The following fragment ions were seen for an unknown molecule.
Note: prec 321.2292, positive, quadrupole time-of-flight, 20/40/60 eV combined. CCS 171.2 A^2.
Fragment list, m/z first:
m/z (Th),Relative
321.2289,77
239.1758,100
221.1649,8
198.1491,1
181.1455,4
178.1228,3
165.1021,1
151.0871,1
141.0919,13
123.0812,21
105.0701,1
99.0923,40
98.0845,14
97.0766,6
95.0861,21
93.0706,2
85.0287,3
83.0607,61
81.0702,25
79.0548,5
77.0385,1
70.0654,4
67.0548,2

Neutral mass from [M+H]+: 321.2292 - 1.0073 = 320.2219 Da.
Mass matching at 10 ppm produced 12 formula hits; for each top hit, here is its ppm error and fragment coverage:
C10H28N10S 0.0 ppm, 97%
C17H28N4O2 +2.2 ppm, 100%
C10H25FN10O +7.0 ppm, 95%
C15H27F3N4 +9.8 ppm, 91%
Peak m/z 85.0287 is consistent with C4H5O2+, a subformula of C17H28N4O2 but not of C10H28N10S.
Fragment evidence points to C17H28N4O2; deviation +2.2 ppm, 6 rings plus double bonds.
Assign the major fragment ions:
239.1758 C13H23N2O2+, loss of C4H6N2
221.1649 C13H21N2O+, loss of C4H8N2O
141.0919 C8H13O2+, loss of C9H16N4
123.0812 C8H11O+, loss of C9H18N4O
99.0923 C5H11N2+, loss of C12H18N2O2
98.0845 C5H10N2+, loss of C12H19N2O2
95.0861 C7H11+, loss of C10H18N4O2
83.0607 C4H7N2+, loss of C13H22N2O2
81.0702 C6H9+, loss of C11H20N4O2
The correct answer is 1-[4-methyl-3-(1-methyl-1H-imidazol-2-yl)piperazin-1-yl]-3-(5-methyloxolan-2-yl)propan-1-one, C17H28N4O2, SMILES c1cn(C)c(C2CN(C(=O)CCC3CCC(C)O3)CCN2C)n1.
